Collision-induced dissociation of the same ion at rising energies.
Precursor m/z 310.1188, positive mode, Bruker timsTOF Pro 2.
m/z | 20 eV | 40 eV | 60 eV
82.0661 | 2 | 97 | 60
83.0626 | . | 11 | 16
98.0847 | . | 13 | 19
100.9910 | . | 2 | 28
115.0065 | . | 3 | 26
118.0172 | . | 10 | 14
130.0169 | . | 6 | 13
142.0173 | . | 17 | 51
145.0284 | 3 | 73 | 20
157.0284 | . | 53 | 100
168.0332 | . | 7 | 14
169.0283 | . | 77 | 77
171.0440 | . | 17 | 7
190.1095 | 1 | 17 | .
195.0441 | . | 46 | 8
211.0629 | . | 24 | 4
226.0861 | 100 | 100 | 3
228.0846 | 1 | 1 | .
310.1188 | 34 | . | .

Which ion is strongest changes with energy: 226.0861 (C9H13ClN5+) at the low end, 157.0284 (C5H6ClN4+) at the high end.
1. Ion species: [M+H]+
2. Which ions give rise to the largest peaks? 226.0861 C9H13ClN5+, 195.0441 C8H8ClN4+, 190.1095 C9H12N5+, 171.0440 C6H8ClN4+, 169.0283 C6H6ClN4+, 168.0332 C7H7ClN3+, 157.0284 C5H6ClN4+, 145.0284 C4H6ClN4+
3. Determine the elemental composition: C12H16ClN7O
4. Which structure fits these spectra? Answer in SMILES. Cc1noc(C2CN(c3ncnc(N)c3Cl)CCN2C)n1
